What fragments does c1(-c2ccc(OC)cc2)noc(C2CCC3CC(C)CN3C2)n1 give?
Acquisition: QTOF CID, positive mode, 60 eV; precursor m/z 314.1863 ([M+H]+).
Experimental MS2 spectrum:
MEDIUM, 5–30 %: m/z 161.071,138.128,97.088,92.026,82.066,81.070
TALL, > 30 %: m/z 147.056,110.097,98.097,96.081,84.081,77.039
CCS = 184.1
